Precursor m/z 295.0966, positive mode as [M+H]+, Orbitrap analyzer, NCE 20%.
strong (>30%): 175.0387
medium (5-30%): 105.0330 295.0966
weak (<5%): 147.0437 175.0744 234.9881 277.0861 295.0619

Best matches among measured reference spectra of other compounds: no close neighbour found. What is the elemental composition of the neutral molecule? C18H14O4. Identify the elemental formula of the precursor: C18H15O4+. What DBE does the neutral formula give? 12. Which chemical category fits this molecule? Phenylpropanoids and polyketides > Linear 1,3-diarylpropanoids. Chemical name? Pongamol. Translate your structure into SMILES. COc1c(C(=O)CC(=O)c2ccccc2)ccc2occc12. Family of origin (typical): Fabaceae.
